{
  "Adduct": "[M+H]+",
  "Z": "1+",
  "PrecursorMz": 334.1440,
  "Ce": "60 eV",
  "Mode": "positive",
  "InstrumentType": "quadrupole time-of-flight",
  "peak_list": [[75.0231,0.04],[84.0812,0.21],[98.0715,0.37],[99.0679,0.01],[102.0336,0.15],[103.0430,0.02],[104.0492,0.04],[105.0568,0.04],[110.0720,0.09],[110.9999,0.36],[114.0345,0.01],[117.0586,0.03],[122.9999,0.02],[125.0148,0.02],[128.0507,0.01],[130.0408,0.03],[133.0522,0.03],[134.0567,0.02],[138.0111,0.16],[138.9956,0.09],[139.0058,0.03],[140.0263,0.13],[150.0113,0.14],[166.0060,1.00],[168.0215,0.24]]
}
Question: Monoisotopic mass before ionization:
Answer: 333.1356
Question: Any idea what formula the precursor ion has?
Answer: C16H21ClN5O+
Question: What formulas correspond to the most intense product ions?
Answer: 166.0060 C8H5ClNO+; 110.9999 C6H4Cl+; 98.0715 C4H8N3+
Question: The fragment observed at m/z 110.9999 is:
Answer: C6H4Cl+
Question: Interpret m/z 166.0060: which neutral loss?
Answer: C8H16N4
Question: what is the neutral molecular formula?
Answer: C16H20ClN5O
Question: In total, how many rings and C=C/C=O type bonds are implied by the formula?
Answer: 9
Question: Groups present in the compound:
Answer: amide; aniline nitrogen; benzene ring; pyrrolidine; aryl chloride
Question: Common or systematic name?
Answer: 4-chloro-N-[(4,5-dimethyl-4H-1,2,4-triazol-3-yl)methyl]-2-(pyrrolidine-1-carbonyl)aniline
Question: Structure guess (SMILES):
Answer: Cc1nnc(CNc2ccc(Cl)cc2C(=O)N2CCCC2)n1C
